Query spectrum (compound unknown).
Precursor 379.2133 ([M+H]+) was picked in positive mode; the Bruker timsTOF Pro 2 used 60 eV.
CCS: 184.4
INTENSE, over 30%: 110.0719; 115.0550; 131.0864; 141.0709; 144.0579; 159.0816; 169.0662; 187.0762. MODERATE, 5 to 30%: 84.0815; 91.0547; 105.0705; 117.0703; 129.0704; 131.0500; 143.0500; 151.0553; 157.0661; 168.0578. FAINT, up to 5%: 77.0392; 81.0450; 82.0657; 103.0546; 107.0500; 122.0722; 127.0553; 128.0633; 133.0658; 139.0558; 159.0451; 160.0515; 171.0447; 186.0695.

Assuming [M+H]+, subtracting the adduct gives 379.2133 - 1.0073 = 378.2060 Da for the neutral.
Taking C22H26N4O2 from the 52 candidates at 10 ppm (+1.2 ppm error, RDBE 12).
Fragment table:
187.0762 C12H11O2+, loss of C10H16N4
169.0662 C12H9O+, loss of C10H18N4O
159.0816 C11H11O+, loss of C11H16N4O
144.0579 C8H6N3+, loss of C14H21NO2
141.0709 C11H9+, loss of C11H18N4O2
131.0864 C10H11+, loss of C12H16N4O2
131.0500 C9H7O+, loss of C13H20N4O
115.0550 C9H7+, loss of C13H20N4O2
110.0719 C5H8N3+, loss of C17H19NO2
Possible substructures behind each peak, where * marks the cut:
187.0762 *C(=O)C1CC12CCOc1ccccc12
159.0816 *C1CC12CCOc1ccccc12
131.0500 *C1(*)CCOc2ccccc21
110.0719 *N(C)c1cccnn1
Candidate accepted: CN(c1cccnn1)C1CCN(C(=O)C2CC23CCOc2ccccc23)CC1, C22H26N4O2.
